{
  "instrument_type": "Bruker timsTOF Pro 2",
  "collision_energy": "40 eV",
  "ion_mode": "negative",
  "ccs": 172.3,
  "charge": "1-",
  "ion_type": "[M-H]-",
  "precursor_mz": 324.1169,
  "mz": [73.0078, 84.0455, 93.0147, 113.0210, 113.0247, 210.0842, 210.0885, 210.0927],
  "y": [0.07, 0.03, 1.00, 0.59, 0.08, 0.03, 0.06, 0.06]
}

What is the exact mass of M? 325.1238. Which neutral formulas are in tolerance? C15H17F2N3O3 (+1.2 ppm), C9H18F2N7O2P (+4.3 ppm), C14H22ClF2NO3 (-4.5 ppm), C8H14F3N9O2 (+5.9 ppm), C15H20ClF4N (+6.6 ppm); 47 CHNOPSFCl formulas within 10 ppm. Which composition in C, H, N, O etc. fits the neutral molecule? C15H17F2N3O3. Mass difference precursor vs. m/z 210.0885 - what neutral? C6H4F2. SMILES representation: O=C1CN(C(=O)CCCNC(=O)c2ccc(F)cc2F)CCN1. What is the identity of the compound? 2,4-difluoro-N-[4-oxo-4-(3-oxopiperazin-1-yl)butyl]benzamide.
